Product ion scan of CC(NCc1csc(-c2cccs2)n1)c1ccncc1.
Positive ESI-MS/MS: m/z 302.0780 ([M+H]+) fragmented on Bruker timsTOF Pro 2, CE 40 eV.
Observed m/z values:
over 30%: [122.0842 [C7H10N2+]]
5 to 30%: [179.9939 [C8H6NS2+], 121.0763 [C7H9N2+], 106.0652 [C7H8N+], 80.0494 [C5H6N+], 70.9949, 110.0061]
up to 5%: [181.9906, 94.0651 [C6H8N+], 152.9827, 107.0611 [C6H7N2+], 79.0414 [C5H5N+]]
